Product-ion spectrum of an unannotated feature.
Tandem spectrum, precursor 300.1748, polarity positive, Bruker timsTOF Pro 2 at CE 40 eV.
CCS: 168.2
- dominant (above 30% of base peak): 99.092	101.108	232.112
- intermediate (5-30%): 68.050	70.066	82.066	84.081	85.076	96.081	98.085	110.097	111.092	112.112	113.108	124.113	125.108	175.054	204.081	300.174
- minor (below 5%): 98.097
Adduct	[M+H]+
Formula	C14H25N3O2S
Groups	tertiary amine, nitrile, sulfonamide
Smiles	N#CCCCS(=O)(=O)N1CCCN(CC2CCC2)CC1
